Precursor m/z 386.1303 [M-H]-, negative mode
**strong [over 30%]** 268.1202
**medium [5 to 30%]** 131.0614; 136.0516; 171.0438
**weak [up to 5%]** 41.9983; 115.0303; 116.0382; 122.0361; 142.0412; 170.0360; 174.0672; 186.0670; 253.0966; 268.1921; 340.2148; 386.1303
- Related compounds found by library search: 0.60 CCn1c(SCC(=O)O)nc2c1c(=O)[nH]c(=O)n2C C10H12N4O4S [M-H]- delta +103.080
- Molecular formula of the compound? C18H21N5O3S
- Identify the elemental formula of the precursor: C18H20N5O3S-
- Write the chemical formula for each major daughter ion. 268.1202 C14H14N5O-, 136.0516 C6H6N3O-, 131.0614 C8H7N2-
- Annotation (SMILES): S1(=O)(=O)CCC(n2nc(C)c(NC(=O)c3ccc4c(c3)ncn4C)c2C)C1
- Instrument: Orbitrap ID-X, MSn scans merged into one pseudo-MS2
- Energy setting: merged NCE 20/30/40/60
